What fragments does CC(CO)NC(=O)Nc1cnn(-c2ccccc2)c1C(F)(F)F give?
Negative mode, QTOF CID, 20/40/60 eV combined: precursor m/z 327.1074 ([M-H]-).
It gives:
68.9955|8% "CF3-";100.0404|40% "C4H6NO2-";102.0346|16%;129.0461|8%;159.0365|100%;179.0421|40%;206.0520|9% "C10H6F2N3-";226.0587|63% "C10H7F3N3-"
CCS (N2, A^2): 174.0
